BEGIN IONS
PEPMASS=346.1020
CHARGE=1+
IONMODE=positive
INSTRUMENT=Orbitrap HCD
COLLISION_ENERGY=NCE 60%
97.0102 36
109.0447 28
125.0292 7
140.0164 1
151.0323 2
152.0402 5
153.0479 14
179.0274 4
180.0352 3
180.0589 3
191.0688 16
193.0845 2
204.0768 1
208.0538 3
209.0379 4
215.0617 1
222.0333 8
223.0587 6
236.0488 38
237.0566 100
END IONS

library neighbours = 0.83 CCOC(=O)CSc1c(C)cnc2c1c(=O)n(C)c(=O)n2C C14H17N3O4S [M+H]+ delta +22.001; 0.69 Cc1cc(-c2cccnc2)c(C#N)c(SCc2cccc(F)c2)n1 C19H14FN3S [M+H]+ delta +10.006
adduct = [M+H]+
candidate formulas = C17H16FN3O2S (0.0 ppm), C11H24ClN3O3S2 (-0.1 ppm), C11H18ClF6NO2 (+4.9 ppm); 42 CHNOPSFCl formulas within 5 ppm
formula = C17H16FN3O2S
fragments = 237.0566 C10H11N3O2S+; 236.0488 C10H10N3O2S+; 222.0333 C9H8N3O2S+; 191.0688 C9H9N3O2+; 109.0447 C7H6F+
smiles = Cc1cnc2c(c1SCc1ccccc1F)c(=O)n(C)c(=O)n2C
